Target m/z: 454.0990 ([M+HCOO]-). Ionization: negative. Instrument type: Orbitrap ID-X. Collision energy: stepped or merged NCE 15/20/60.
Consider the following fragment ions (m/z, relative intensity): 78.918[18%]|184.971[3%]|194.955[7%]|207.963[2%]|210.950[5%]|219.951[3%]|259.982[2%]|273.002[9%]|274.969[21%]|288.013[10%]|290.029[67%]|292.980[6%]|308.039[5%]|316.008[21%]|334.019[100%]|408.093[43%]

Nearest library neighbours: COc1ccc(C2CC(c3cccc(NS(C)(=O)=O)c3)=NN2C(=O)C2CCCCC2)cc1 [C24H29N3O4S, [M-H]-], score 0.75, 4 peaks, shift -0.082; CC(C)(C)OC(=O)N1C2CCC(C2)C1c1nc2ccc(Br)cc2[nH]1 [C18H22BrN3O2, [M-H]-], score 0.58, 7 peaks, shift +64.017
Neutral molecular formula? C18H24BrN3O3
Propose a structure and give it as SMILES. CC(C)(C)OC(=O)N1C2CCC(C2)C1C(=O)Nc1ccc(Br)cc1N
